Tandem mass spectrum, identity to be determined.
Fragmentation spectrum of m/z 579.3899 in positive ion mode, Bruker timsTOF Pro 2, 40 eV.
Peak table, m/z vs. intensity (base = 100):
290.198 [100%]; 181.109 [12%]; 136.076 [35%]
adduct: [2M+H]+
formula: C15H23N5O
smiles: CC(C)c1nnc(CNC(=O)c2cccn2C(C)C)n1C
